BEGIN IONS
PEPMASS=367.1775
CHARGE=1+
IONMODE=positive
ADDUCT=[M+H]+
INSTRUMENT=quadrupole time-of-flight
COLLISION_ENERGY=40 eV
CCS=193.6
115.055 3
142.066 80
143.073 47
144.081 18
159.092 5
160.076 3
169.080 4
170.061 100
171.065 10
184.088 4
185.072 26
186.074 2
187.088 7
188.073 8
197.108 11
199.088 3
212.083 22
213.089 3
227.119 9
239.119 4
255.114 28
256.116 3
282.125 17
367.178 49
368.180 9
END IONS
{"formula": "C20H22N4O3", "smiles": "c1ccc2nc(C)cc(C(=O)N3CCOCC3c3noc(C(C)C)n3)c2c1", "name": "2-methyl-4-{3-[5-(propan-2-yl)-1,2,4-oxadiazol-3-yl]morpholine-4-carbonyl}quinoline"}
